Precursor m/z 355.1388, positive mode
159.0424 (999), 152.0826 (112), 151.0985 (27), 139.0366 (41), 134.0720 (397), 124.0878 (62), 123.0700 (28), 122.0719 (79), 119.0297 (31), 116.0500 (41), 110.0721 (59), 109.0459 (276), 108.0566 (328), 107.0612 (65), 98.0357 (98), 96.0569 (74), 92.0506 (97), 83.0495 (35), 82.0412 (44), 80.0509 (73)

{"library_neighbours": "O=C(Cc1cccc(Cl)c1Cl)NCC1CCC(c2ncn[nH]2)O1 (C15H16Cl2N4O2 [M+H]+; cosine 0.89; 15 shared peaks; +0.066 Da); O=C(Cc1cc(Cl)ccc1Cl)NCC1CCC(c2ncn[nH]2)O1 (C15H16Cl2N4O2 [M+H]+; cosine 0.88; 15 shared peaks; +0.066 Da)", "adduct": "[M+H]+", "candidate_formulas": "C16H17F3N4O2 (+3.3 ppm), C12H22F4O7 (+3.8 ppm), C12H24FN4O3PS (+6.9 ppm); 80 CHNOPSFCl formulas within 10 ppm", "formula": "C16H17F3N4O2", "fragments": "159.0424 C8H6F3+; 116.0500 C8H6N+; 83.0495 C5H7O+", "groups": "amide, benzene ring, trifluoromethyl", "name": "N-{[(2R,5S)-5-(1H-1,2,4-triazol-5-yl)oxolan-2-yl]methyl}-2-[2-(trifluoromethyl)phenyl]acetamide", "smiles": "FC(F)(F)c1ccccc1CC(=O)NCC1CCC(c2ncn[nH]2)O1", "instrument": "Bruker timsTOF Pro 2", "collision_energy": "60 eV", "ccs": "177.0"}
